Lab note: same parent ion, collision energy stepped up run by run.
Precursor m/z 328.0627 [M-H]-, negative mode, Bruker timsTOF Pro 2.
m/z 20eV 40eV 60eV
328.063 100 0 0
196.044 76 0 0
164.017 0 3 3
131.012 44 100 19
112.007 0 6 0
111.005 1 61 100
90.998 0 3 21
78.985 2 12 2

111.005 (C6HF2-) becomes the base peak at high energy, while 328.063 (C15H13F3NO2S-) holds that role at low energy.
Suggest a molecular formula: C15H14F3NO2S
Which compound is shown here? 3-methanesulfonyl-4-methyl-N-[(3,4,5-trifluorophenyl)methyl]aniline
Tentative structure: Cc1ccc(NCc2cc(F)c(F)c(F)c2)cc1S(C)(=O)=O
